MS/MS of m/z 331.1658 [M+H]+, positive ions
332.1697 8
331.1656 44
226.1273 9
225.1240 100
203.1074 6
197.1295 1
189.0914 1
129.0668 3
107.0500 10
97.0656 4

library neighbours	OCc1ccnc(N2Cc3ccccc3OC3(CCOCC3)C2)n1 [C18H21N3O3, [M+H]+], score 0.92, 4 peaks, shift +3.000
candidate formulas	C18H22N2O4 (+1.7 ppm), C15H23FN2O5 (-1.7 ppm), C12H23N6O3P (+4.8 ppm), C14H28ClFO5 (-7.3 ppm); 48 CHNOPSFCl formulas within 10 ppm
formula	C18H22N2O4
fragments	225.1240 C11H17N2O3+, 203.1074 C13H15O2+, 107.0500 C7H7O+, 97.0656 C6H9O+
smiles	O=C1CCC(N2Cc3ccccc3OC3(CCOCC3)C2)C(=O)N1
instrument	Bruker timsTOF Pro 2
collision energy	20 eV
ccs	175.3
